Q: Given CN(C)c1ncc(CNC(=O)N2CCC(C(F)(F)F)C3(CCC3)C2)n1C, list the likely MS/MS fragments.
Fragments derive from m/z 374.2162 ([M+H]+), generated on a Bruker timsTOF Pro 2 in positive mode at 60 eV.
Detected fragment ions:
181.1092,100
166.0857,41
138.1003,34
124.0877,34
110.0720,7
108.0561,6
96.0689,16
94.0533,6
